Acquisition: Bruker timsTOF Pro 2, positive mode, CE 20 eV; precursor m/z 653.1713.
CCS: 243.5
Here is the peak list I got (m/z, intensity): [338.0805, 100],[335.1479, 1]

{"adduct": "[2M+Na]+", "formula": "C17H14FNO4", "precursor_ion": "C34H28F2N2NaO8+", "fragments": "338.0805 C17H14FNNaO4+"}
